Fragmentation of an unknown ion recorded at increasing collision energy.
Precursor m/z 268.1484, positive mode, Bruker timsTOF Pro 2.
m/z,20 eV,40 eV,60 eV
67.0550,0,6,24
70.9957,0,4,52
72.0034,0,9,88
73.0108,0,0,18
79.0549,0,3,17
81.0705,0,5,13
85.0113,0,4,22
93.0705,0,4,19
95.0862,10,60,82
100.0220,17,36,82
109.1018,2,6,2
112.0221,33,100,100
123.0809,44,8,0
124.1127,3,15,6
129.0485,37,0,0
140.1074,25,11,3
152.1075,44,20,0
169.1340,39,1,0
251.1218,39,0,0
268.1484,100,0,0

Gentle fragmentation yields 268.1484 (C13H22N3OS+) as the main ion, while stronger fragmentation makes 112.0221 (C5H6NS+) the main ion.
{"adduct": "[M+H]+", "fragments": "251.1218 C13H19N2OS+; 169.1340 C9H17N2O+; 152.1075 C9H14NO+; 140.1074 C8H14NO+; 129.0485 C5H9N2S+; 124.1127 C8H14N+; 123.0809 C8H11O+; 112.0221 C5H6NS+", "formula": "C13H21N3OS", "smiles": "Cc1csc(CNC2CCCCCC2C(N)=O)n1"}
